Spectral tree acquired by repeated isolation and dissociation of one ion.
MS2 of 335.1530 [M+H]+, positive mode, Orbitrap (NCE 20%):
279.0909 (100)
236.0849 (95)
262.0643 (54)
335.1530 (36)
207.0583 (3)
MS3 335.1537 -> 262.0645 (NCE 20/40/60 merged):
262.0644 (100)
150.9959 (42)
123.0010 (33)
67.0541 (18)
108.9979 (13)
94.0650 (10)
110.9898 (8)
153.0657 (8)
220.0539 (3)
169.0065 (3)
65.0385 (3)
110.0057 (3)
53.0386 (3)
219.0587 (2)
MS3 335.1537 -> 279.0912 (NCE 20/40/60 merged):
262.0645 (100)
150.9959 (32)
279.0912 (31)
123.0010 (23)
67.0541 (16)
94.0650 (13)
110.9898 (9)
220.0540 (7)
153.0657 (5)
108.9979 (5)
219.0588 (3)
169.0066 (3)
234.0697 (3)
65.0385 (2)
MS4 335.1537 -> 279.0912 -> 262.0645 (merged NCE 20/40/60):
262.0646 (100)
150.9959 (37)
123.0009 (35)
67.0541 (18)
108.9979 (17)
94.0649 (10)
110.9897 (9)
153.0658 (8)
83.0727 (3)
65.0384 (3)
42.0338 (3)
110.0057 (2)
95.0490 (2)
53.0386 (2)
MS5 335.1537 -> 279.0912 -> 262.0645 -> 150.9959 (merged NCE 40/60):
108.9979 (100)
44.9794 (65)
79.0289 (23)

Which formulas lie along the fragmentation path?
C16H23N4O2S+ -(C4H11N)-> C12H12N3O2S+
C16H23N4O2S+ -(C4H8)-> C12H15N4O2S+ -(H3N)-> C12H12N3O2S+ -(C6H9NO)-> C6H3N2OS+
What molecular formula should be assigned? C16H22N4O2S. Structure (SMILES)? CC(C)(C)NC(=O)N1CCCC(c2nnc(-c3ccsc3)o2)C1.
